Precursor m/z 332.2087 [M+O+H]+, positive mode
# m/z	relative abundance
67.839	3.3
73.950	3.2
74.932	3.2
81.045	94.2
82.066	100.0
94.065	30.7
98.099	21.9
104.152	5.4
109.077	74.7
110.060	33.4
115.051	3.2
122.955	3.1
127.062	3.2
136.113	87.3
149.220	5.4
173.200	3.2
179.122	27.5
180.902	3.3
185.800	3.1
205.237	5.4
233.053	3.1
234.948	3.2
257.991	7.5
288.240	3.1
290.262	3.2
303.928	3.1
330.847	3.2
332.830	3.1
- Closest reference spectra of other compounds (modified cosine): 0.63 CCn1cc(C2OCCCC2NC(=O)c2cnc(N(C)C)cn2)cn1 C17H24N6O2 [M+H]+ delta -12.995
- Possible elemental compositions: C17H25N5O (+1.9 ppm), C15H30N3O2P (-3.3 ppm), C16H30ClN3O (-3.9 ppm), C16H29NO5 (+6.1 ppm), C14H29N5OS (-8.8 ppm); 10 CHNOPSFCl formulas within 10 ppm
- Formula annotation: C17H25N5O
- What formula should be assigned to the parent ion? C17H26N5O2+
- Propose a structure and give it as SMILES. C(=O)(NCCCn1cccn1)C1CCc2nc(C(C)C)[nH]c2C1
- Which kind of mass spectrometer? Bruker timsTOF Pro 2
- CE: 60 eV
- CCS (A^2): 183.7
